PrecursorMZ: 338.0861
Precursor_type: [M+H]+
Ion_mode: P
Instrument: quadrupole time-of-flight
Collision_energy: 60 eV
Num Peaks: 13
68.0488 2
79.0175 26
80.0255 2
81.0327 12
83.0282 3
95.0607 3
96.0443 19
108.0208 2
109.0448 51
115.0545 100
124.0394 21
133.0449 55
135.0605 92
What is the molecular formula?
C16H16FNO4S
Structure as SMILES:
CS(=O)(=O)Cc1ccc(C(=O)NC2CCc3c(F)cccc32)o1
